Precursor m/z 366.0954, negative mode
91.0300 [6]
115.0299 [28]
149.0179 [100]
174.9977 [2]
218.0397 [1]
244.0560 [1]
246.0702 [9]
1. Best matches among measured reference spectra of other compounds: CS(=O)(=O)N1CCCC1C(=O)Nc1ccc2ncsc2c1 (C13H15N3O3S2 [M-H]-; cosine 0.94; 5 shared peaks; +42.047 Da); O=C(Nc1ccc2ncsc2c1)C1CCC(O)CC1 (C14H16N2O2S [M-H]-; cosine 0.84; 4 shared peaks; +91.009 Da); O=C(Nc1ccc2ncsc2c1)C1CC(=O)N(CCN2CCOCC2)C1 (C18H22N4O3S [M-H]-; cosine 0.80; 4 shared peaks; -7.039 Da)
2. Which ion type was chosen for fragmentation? [M-H]-
3. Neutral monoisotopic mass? 367.1024
4. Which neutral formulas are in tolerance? C16H21N3O3S2 (+0.7 ppm), C9H15F6N7S (+3.5 ppm), C13H23Cl2N5OS (+7.2 ppm), C12H23ClN5O2PS (+7.7 ppm), C13H16F3N3O6 (+9.7 ppm); 114 CHNOPSFCl formulas within 10 ppm
5. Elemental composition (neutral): C16H21N3O3S2
6. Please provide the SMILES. c1c(NC(=O)C2CCCN2S(=O)(=O)CCCC)ccc2ncsc12
7. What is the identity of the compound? N-(1,3-benzothiazol-6-yl)-1-(butane-1-sulfonyl)pyrrolidine-2-carboxamide
8. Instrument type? Bruker timsTOF Pro 2
9. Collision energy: 60 eV
10. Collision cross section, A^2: 195.2
